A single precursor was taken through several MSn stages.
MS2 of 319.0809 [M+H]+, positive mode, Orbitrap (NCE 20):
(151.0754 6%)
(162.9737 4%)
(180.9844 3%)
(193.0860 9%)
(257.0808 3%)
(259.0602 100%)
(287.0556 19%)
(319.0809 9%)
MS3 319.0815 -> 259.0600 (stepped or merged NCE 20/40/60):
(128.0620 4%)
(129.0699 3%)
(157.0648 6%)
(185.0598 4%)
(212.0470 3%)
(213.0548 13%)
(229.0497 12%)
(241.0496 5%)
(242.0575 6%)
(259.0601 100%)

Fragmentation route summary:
C16H15O7+ -(C2H4O2)-> C14H11O5+
Q: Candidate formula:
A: C16H14O7
Q: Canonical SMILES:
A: c1(O)cc(CO)cc2oc3c(c(=O)c12)C(C(=O)OC)C(O)C=C3
Q: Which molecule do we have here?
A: AGI-B4
